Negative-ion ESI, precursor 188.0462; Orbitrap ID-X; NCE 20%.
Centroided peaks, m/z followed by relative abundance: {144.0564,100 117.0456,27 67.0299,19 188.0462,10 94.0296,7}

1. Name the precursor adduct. [M-H]-
2. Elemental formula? C9H7N3O2
3. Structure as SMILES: C(=O)(O)c1ccc(-n2cccn2)nc1
4. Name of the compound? 6-(1H-pyrazol-1-yl)nicotinic acid
